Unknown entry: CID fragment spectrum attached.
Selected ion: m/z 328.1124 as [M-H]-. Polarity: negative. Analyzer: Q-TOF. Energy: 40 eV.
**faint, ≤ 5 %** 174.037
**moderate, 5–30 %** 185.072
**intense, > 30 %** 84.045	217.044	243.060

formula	C17H19N3O2S
rdbe	10
smiles	Cc1c(-c2ccccc2)[nH]c(SCCN2CCCC2=O)nc1=O
